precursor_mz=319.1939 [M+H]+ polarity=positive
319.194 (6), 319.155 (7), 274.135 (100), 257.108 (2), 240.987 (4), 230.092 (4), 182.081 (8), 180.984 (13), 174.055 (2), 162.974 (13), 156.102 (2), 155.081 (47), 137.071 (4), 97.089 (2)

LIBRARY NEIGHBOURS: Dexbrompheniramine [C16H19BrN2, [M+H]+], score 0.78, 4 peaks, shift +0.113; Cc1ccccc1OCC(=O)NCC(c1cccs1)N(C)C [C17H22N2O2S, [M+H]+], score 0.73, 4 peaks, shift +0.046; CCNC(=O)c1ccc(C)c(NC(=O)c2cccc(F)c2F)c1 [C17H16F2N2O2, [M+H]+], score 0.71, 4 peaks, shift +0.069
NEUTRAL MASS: 318.1856
CANDIDATE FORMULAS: C14H24F2N4O2 (-0.3 ppm), C9H25ClF2N8 (+2.3 ppm), C17H23FN4O (+3.2 ppm); 11 CHNOPSFCl formulas within 5 ppm
FORMULA: C17H23FN4O
NEUTRAL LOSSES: C2H7N (dimethylamine or ethylamine) to 274.135
GROUPS: amide, tertiary amine, benzene ring, pyrazole, aryl fluoride
SMILES: N(C)(C)C(CNC(=O)c1cc(CCC)[nH]n1)c1cccc(F)c1
NAME: N-[2-(dimethylamino)-2-(3-fluorophenyl)ethyl]-3-propyl-1H-pyrazole-5-carboxamide
INSTRUMENT: Orbitrap ID-X
COLLISION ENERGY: 20% (normalized)
